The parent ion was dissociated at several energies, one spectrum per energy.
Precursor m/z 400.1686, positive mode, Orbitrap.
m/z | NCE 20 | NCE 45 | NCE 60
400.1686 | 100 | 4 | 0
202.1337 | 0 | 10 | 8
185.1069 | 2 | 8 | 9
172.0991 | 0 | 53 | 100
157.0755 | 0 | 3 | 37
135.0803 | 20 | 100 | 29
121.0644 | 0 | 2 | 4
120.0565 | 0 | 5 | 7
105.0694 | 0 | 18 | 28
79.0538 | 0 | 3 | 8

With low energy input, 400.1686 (C21H26N3O3S+) is the prominent product ion; with high energy input, 172.0991 (C11H12N2+) is.
Note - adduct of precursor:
[M+H]+
Product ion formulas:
202.1337 C12H16N3+; 172.0991 C11H12N2+; 157.0755 C10H9N2+; 135.0803 C9H11O+; 105.0694 C8H9+
Molecular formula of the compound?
C21H25N3O3S
Canonical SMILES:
COc1ccc(CCS(=O)(=O)NCCc2ccc(-c3ccnn3C)cc2)cc1
